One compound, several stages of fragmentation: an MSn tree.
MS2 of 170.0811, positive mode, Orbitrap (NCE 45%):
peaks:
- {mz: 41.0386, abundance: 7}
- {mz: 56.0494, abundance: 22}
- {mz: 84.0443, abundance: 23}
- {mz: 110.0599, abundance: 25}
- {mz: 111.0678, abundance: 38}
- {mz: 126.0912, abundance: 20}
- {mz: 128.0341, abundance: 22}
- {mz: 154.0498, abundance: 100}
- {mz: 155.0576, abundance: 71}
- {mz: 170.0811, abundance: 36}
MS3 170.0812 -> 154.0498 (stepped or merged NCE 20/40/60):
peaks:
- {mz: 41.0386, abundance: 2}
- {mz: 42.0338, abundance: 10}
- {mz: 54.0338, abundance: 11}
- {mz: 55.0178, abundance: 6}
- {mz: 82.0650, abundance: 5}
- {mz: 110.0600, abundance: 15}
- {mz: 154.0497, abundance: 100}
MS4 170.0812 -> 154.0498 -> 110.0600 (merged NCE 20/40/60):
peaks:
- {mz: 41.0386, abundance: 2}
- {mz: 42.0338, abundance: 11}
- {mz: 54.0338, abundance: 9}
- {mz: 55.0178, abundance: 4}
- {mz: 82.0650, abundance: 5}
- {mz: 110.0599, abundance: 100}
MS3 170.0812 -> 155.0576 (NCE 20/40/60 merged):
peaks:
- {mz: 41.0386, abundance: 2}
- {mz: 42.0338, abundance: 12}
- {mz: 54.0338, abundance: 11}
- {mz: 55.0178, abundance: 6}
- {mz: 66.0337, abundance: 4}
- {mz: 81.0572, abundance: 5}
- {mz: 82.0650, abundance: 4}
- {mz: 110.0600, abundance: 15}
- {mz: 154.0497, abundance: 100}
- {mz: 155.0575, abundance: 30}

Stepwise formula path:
C8H12NO3+ -(CH4)-> C7H8NO3+ -(CO2)-> C6H8NO+
C8H12NO3+ -(CH3)-> C7H9NO3+
How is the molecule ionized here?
[M+H]+
Molecular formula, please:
C8H11NO3
Predicted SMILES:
n1c(C(C)C)oc(C(=O)O)c1C
